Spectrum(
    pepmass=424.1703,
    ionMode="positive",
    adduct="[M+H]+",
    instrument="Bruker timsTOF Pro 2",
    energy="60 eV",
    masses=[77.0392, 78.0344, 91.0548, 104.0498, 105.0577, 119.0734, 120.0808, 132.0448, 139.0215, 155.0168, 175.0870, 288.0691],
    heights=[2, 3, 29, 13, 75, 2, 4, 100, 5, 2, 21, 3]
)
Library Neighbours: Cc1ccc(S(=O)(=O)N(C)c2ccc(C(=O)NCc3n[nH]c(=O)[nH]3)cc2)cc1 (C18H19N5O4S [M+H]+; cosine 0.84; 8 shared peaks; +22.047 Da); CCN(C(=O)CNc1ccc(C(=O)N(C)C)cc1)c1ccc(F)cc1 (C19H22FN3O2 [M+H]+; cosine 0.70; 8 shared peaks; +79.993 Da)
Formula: C23H25N3O3S
Fragments: 175.0870 C10H11N2O+, 132.0448 C8H6NO+, 105.0577 C7H7N+, 104.0498 C7H6N+, 91.0548 C7H7+
Groups: amide, aniline nitrogen, sulfonamide, benzene ring
Smiles: Cc1ccc(S(=O)(=O)N(C)c2ccc(C(=O)N3CCn4cccc4C3C)cc2)cc1
